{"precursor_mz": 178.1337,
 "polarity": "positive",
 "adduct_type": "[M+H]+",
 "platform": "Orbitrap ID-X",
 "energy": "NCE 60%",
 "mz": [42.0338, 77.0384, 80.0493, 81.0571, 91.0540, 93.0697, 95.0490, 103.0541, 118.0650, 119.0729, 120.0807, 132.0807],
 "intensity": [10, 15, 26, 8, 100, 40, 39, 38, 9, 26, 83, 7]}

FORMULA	C10H15N3
SMILES	CC(N)=NCc1cccc(CN)c1
